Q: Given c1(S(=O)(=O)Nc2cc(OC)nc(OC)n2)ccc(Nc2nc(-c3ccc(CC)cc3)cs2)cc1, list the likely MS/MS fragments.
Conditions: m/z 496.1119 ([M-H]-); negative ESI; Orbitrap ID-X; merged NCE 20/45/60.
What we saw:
major (above 30% of base peak): 92.025 [C4H2N3-], 117.045, 122.035 [C5H4N3O-], 279.096 [C17H15N2S-], 496.112. moderate (5-30%): 65.014, 66.009, 153.054, 154.062 [C6H8N3O2-], 188.053, 202.057, 217.016, 278.088, 281.076, 317.100. minor (below 5%): 331.103.
